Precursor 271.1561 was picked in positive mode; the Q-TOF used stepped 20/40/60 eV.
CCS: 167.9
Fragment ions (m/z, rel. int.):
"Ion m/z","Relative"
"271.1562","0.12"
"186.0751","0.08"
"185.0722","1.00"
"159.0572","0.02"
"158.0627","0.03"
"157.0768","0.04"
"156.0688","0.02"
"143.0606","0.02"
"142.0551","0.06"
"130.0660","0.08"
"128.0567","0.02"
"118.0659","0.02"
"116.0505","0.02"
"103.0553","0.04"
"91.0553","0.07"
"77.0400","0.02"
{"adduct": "[M+H]+", "neutral_mass": "270.1481", "formula": "C15H18N4O", "fragments": "185.0722 C11H9N2O+, 157.0768 C10H9N2+, 142.0551 C9H6N2+, 91.0553 C7H7+", "smiles": "Cc1ccccc1-n1cc(C(=O)N2CCC(N)C2)cn1"}
